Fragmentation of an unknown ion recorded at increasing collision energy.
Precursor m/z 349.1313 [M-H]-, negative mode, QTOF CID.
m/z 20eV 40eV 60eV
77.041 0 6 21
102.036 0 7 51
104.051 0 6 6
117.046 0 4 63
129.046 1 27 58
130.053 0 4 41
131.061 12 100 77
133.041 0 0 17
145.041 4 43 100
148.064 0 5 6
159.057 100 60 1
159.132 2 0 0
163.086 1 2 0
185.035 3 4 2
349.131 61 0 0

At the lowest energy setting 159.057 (C9H7N2O-) is the base peak; at the highest, 145.041 (C8H5N2O-) is.
Key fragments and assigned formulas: 159.057 C9H7N2O-, 145.041 C8H5N2O-, 131.061 C8H7N2-, 130.053 C8H6N2-, 129.046 C8H5N2-, 117.046 C7H5N2-, 102.036 C7H4N-, 77.041 C6H5-. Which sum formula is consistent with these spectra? C19H18N4O3. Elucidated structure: CC(=O)N(C)c1ccc(NC(=O)Cn2c(=O)cnc3ccccc32)cc1.
